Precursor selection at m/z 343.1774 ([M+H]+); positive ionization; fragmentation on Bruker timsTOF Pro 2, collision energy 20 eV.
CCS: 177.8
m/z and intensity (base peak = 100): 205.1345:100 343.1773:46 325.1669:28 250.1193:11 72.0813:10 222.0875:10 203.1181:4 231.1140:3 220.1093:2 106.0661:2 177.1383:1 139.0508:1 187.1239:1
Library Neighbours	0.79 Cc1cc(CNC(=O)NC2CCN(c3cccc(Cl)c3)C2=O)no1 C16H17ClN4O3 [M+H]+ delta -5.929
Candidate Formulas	C15H31FO3S2 (+0.8 ppm), C15H29ClF2N2S (-2.0 ppm), C18H22N4O3 (+2.7 ppm), C9H27N8O2PS (-4.1 ppm), C23H22N2O (-9.0 ppm); 47 CHNOPSFCl formulas within 10 ppm
Formula	C18H22N4O3
Smiles	CCN(C(=O)NCc1cc(C)on1)C1CCN(c2ccccc2)C1=O
